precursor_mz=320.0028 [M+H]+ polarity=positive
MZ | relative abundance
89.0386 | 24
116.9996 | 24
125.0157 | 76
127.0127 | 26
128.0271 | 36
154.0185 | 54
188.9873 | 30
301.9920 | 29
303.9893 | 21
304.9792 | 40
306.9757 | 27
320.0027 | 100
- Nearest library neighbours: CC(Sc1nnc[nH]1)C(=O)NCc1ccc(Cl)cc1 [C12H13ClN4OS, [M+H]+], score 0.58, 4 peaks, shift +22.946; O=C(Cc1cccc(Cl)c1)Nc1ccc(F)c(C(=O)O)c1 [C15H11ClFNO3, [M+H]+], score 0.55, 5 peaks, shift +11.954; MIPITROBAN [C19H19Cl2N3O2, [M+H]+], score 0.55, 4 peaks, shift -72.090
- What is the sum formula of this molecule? C11H11Cl2N3O2S
- Determine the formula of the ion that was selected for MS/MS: C11H12Cl2N3O2S+
- Major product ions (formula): 304.9792 C10H9Cl2N3O2S+; 301.9920 C11H10Cl2N3OS+; 188.9873 C8H7Cl2O+; 128.0271 C4H6N3S+; 125.0157 C7H6Cl+
- Assigned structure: CS(=O)c1nncn1CCOc1cc(Cl)cc(Cl)c1
- MS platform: Bruker timsTOF Pro 2
- Energy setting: 20/40/60 eV combined
- CCS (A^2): 166.6
